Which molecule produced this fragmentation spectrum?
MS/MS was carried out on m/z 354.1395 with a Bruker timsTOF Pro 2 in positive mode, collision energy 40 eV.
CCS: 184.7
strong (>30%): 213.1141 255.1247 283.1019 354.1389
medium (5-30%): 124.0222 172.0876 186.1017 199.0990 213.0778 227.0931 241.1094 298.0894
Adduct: [M+H]+
Formula: C18H19N5OS
Smiles: Cc1csc(C2CN(c3cc(-c4ccncc4)nc(C)n3)CCO2)n1
